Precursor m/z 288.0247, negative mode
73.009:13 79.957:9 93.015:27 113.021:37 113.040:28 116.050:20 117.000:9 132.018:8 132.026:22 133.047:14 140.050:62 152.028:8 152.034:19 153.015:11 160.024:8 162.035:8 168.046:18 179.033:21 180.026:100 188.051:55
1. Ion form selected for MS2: [M-H]-
2. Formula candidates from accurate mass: C12H10ClF2NO3 (+0.9 ppm), C10H6F3N3O4 (+3.2 ppm), C14H9FNO3P (+5.4 ppm), C7H10F3N3O4S (-8.4 ppm); 45 CHNOPSFCl formulas within 10 ppm
3. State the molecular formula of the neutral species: C12H10ClF2NO3
4. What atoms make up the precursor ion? C12H9ClF2NO3-
5. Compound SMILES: O=C(O)C1CCCN1C(=O)c1cc(F)c(F)cc1Cl
6. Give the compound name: (2R)-1-(2-chloro-4,5-difluorobenzoyl)pyrrolidine-2-carboxylic acid
7. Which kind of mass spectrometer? Bruker timsTOF Pro 2
8. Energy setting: 60 eV
9. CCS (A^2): 157.6
